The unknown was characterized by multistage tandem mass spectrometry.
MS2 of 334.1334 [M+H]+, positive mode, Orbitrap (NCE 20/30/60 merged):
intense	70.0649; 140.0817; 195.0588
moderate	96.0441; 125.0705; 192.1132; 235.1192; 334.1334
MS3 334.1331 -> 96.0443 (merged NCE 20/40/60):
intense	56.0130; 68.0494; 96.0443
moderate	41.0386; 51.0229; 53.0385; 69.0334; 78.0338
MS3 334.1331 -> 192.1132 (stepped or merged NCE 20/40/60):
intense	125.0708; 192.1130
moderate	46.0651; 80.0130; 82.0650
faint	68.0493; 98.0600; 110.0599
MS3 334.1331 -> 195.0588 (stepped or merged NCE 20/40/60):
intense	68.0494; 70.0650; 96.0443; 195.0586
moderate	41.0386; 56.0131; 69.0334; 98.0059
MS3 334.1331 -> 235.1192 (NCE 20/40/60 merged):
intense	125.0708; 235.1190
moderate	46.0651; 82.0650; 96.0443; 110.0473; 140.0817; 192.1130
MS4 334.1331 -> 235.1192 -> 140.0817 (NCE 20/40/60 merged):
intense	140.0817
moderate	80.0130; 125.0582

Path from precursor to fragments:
C15H20N5O2S+ -(C10H14N4OS)-> C5H6NO+
C15H20N5O2S+ -(C5H6N2OS)-> C10H14N3O+
C15H20N5O2S+ -(C6H9N3O)-> C9H11N2OS+
C15H20N5O2S+ -(C4H5NS)-> C11H15N4O2+ -(C5H5NO)-> C6H10N3O+
Question: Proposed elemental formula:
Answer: C15H19N5O2S
Question: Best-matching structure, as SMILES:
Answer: CN(C)c1ccc(OC2CCN(C(=O)Nc3cccs3)C2)nn1
